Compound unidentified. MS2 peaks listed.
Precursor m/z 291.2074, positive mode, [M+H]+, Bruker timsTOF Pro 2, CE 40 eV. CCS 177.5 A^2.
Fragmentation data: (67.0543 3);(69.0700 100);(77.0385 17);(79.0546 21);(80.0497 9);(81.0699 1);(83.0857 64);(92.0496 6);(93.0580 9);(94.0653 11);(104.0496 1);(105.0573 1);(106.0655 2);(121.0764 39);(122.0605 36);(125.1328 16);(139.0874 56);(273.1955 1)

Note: [M+H]+ assumed; M = 291.2074 - 1.0073 = 290.2001 Da.
We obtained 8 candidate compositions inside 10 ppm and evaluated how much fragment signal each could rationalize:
C10H26N8S 0.0 ppm, 59%
C17H26N2O2 +2.4 ppm, 100%
C15H31O3P -3.3 ppm, 47%
C12H27ClN6 +5.3 ppm, 56%
C10H23FN8O +7.7 ppm, 74%
We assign C17H26N2O2, which fits the MS/MS peaks best (+2.4 ppm; RDBE = 6).
Peak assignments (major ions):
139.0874 C7H11N2O+, loss of C10H16O
122.0605 C7H8NO+, loss of C10H19NO
121.0764 C7H9N2+, loss of C10H18O2
83.0857 C6H11+, loss of C11H16N2O2
69.0700 C5H9+, loss of C12H18N2O2
Match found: C17H26N2O2 / C1(C)CC(C(=O)NCc2cccc(CO)n2)CC(C)(C)C1
